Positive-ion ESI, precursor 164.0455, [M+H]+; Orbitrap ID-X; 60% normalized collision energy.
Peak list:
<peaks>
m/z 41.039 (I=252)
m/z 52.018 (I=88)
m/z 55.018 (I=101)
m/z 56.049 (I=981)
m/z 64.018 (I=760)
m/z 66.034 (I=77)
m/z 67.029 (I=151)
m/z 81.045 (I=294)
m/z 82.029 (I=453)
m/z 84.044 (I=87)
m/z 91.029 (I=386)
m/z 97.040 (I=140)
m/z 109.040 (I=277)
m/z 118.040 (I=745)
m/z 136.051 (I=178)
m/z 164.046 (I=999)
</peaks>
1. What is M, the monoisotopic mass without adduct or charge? 163.0382
2. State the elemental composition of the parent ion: C7H6N3O2+
3. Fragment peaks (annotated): 136.051 C6H6N3O+; 118.040 C6H4N3+
4. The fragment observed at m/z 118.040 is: C6H4N3+
5. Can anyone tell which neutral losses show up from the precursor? CO (carbon monoxide) to 136.051; CH2O2 (formic acid (or H2O + CO)) to 118.040
6. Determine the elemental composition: C7H5N3O2
7. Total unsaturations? 7
8. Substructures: carboxylic acid; imidazole; pyrimidine
9. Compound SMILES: O=C(O)c1cn2cccnc2n1
